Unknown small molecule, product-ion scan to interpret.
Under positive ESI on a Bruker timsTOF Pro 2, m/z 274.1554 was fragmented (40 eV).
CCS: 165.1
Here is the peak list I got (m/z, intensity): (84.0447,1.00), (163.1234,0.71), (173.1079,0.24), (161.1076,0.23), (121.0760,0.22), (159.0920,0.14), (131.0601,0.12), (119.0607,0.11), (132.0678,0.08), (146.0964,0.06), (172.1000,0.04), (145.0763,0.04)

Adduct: [M+H]+
Neutral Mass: 273.1477
Fragments: 173.1079 C11H13N2+; 163.1234 C10H15N2+; 161.1076 C10H13N2+; 121.0760 C7H9N2+; 84.0447 C4H6NO+
Formula: C15H19N3O2
Name: 5-oxo-N-[2-(pyrrolidin-1-yl)phenyl]pyrrolidine-2-carboxamide
Smiles: O=C1CCC(C(=O)Nc2ccccc2N2CCCC2)N1
